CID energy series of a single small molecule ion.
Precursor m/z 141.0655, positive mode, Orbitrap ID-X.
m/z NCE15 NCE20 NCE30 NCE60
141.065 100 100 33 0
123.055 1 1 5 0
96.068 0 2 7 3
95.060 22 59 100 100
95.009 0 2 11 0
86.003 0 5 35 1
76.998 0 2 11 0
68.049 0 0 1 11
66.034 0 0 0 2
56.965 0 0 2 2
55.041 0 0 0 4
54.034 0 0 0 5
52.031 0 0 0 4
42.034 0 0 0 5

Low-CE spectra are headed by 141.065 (C6H9N2O2+); high-CE spectra are headed by 95.060 (C5H7N2+).
{"adduct": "[M+H]+", "formula": "C6H8N2O2", "smiles": "Cn1nccc1CC(=O)O"}
